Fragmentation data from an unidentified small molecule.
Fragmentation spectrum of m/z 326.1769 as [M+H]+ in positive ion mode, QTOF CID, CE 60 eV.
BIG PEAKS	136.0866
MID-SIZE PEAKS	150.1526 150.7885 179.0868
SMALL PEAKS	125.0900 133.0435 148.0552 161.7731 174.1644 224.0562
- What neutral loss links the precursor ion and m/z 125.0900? C11H11N3O
- What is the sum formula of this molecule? C15H21F2N5O
- Structure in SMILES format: CCc1c[nH]c2ncnc(N3CCN(CC(F)(F)CO)CC3)c12
